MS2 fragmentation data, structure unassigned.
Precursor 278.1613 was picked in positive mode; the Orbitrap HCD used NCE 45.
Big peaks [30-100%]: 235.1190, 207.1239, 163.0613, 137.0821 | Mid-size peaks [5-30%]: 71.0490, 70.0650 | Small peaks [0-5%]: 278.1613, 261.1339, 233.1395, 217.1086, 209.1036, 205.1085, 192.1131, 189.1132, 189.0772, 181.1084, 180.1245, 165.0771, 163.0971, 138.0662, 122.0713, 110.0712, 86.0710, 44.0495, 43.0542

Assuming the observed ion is [M+H]+, M is 278.1613 - 1.0073 = 277.1540 Da.
Against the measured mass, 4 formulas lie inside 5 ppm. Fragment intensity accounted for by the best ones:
C13H19N5O2 +0.5 ppm, 99%
C13H27NOS2 +2.2 ppm, 82%
C10H20FN5O3 -3.6 ppm, 8%
C8H20ClN9 +3.6 ppm, 78%
The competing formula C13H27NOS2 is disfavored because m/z 137.0821, explained by C13H19N5O2 as C6H9N4+, is not a subformula ion of it.
With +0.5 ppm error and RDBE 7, C13H19N5O2 fits the fragments better than the alternatives.
Assign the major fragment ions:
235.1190 C11H15N4O2+, loss of C2H5N
233.1395 C12H17N4O+, loss of formamide (or NH3 + CO) (CH3NO)
209.1036 C9H13N4O2+, loss of C4H7N
207.1239 C10H15N4O+, loss of C3H5NO
165.0771 C7H9N4O+, loss of C6H11NO
163.0613 C7H7N4O+, loss of C6H13NO
137.0821 C6H9N4+, loss of C7H11NO2
71.0490 C4H7O+, loss of C9H13N5O
70.0650 C4H8N+, loss of C9H12N4O2
Assigned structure O=C(Nc1cnc(N2CCNCC2)nc1)C1CCCO1; molecular formula C13H19N5O2.
